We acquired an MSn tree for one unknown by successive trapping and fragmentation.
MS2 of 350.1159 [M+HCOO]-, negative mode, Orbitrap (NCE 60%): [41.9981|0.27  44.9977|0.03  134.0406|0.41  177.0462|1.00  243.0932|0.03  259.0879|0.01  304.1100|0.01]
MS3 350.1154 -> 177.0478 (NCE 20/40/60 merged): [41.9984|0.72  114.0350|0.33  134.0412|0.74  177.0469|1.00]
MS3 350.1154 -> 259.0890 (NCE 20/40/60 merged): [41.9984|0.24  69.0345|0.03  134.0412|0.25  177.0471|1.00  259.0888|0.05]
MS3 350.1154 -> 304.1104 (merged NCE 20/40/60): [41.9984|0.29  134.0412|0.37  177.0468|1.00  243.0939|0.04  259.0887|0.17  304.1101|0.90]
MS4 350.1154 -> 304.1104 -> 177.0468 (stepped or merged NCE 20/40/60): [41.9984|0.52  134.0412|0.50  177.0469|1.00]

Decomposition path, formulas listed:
C16H17FN3O5- -(C7H11NO4)-> C9H6FN2O-
C16H17FN3O5- -(C2H5NO3)-> C14H12FN2O2-
C16H17FN3O5- -(CH2O2)-> C15H15FN3O3- -(C6H9NO2)-> C9H6FN2O-
Top-ranked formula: C15H16FN3O3
Which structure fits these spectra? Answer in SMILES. NC(=O)C1(O)CCN(C(=O)c2cc3c(F)cccc3[nH]2)CC1
